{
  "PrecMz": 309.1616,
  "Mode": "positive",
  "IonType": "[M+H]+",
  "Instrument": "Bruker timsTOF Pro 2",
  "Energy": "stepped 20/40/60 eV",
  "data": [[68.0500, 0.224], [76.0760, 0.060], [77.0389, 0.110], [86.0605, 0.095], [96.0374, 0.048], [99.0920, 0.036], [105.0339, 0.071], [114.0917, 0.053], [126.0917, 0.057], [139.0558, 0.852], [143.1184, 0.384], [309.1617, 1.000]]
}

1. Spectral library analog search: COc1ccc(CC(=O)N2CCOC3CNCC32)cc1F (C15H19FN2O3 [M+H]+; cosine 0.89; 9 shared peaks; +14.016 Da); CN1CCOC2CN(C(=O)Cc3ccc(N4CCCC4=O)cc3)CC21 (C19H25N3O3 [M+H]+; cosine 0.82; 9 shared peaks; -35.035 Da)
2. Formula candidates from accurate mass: C16H21FN2O3 (+2.3 ppm), C10H22FN6O2P (+5.6 ppm), C16H21F5 (-6.5 ppm), C13H25FN2O3S (-8.7 ppm); 26 CHNOPSFCl formulas within 10 ppm
3. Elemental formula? C16H21FN2O3
4. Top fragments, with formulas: 143.1184 C7H15N2O+, 139.0558 C8H8FO+, 126.0917 C7H12NO+, 105.0339 C7H5O+, 86.0605 C4H8NO+, 77.0389 C6H5+, 76.0760 C3H10NO+, 68.0500 C4H6N+
5. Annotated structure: Fc1cc(CC(=O)N2CC3OCCN(C)C3C2)ccc1OC
